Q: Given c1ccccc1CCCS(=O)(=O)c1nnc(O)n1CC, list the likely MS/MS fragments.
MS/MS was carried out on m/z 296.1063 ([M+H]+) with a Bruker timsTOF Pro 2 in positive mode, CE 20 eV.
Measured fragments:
(86.036, 3) | (91.055, 30) | (114.067, 6) | (119.086, 7) | (131.987, 3) | (160.018, 9) | (178.029, 11) | (204.114, 2) | (268.076, 29) | (296.107, 100)
Collision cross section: 161.6
